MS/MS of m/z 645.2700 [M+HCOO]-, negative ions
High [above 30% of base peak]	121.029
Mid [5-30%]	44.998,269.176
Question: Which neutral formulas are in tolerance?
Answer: C36H40O8 (-0.9 ppm), C18H45FN8O9S2 (-2.8 ppm), C28H38FN8O4P (-3.3 ppm), C40H40O3S (+3.3 ppm), C27H43Cl2FN8S (+4.2 ppm); 275 CHNOPSFCl formulas within 5 ppm
Question: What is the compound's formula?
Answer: C36H40O8
Question: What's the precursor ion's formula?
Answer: C37H41O10-
Question: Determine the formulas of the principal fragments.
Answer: 121.029 C7H5O2-, 44.998 CHO2-
Question: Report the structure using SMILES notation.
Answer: CC(=O)OC12CC(C)C(OC(=O)c3ccccc3)C1C=C(C)C(OC(=O)c1ccccc1)CC(=O)C(C)(C)C=CC(C)C2=O
Question: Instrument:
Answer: Orbitrap ID-X
Question: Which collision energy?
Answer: NCE 60%
